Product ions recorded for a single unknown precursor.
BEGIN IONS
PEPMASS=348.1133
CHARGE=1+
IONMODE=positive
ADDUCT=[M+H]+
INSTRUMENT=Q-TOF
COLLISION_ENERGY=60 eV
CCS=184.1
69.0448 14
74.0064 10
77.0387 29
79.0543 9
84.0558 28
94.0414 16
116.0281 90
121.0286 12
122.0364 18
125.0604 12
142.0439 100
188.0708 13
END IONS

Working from [M+H]+: M = 348.1133 - 1.0073 = 347.1060 Da.
Accurate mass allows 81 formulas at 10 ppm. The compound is C15H17N5O3S (+2.3 ppm, 10 rings plus double bonds).
Fragment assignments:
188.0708 C11H10NO2+, loss of C4H8N4OS
142.0439 C5H8N3S+, loss of C10H10N2O3
125.0604 C7H9O2+, loss of C8H9N5OS
121.0286 C7H5O2+, loss of C8H13N5OS
116.0281 C3H6N3S+, loss of C12H12N2O3
84.0558 C3H6N3+, loss of C12H12N2O3S
79.0543 C6H7+, loss of C9H11N5O3S
77.0387 C6H5+, loss of C9H13N5O3S; phenyl
69.0448 C3H5N2+, loss of C12H13N3O3S
Fragment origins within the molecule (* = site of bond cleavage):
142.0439 *C(C)Sc1nncn1C
116.0281 *Sc1nncn1C
84.0558 *c1nncn1C
ID: COc1ccc(-c2noc(C(C)Sc3nncn3C)n2)cc1OC  FORMULA: C15H17N5O3S
